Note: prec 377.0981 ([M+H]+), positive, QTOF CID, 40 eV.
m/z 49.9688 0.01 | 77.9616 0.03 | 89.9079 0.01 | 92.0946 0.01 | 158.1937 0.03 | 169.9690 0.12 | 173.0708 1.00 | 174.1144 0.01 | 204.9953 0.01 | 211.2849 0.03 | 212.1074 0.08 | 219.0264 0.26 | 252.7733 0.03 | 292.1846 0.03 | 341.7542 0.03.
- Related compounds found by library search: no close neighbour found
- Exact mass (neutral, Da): 376.0899
- Which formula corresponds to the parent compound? C17H21BrN4O
- Can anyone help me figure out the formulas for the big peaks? 173.0708 C10H9N2O+
- Deduced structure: Cc1nn(Cc2cccc(Br)c2)c(C)c1C(=O)N1CCC(N)C1
